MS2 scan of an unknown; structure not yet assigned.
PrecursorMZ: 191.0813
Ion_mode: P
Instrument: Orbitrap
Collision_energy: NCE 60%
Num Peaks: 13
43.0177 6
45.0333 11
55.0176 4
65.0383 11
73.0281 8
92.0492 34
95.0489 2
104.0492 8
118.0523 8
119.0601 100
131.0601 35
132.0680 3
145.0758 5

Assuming [M+H]+, what neutral mass results? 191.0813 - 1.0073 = 190.0740 Da.
2 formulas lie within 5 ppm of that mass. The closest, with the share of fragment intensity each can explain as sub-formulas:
C10H10N2O2 -1.1 ppm, 100%
C5H11ClN6 +3.4 ppm, 5%
C10H10N2O2 accounts for m/z 119.0601 as C7H7N2+, something the runner-up C5H11ClN6 cannot do.
On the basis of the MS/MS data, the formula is C10H10N2O2 (-1.1 ppm; 7 rings and double bonds).
Fragment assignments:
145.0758 C9H9N2+, loss of formic acid (or H2O + CO) (CH2O2)
131.0601 C8H7N2+, loss of acetic acid (C2H4O2)
119.0601 C7H7N2+, loss of C3H4O2
118.0523 C7H6N2+, loss of C3H5O2
73.0281 C3H5O2+, loss of C7H6N2
55.0176 C3H3O+, loss of C7H8N2O
45.0333 C2H5O+, loss of C8H6N2O
43.0177 C2H3O+, loss of C8H8N2O
Substructures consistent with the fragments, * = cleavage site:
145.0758 *CCn1cnc2ccccc21
131.0601 *Cn1cnc2ccccc21
119.0601 *n1cnc2ccccc21
118.0523 *n1cnc2ccccc21
These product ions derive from O=C(O)CCn1cnc2ccccc21, molecular formula C10H10N2O2.
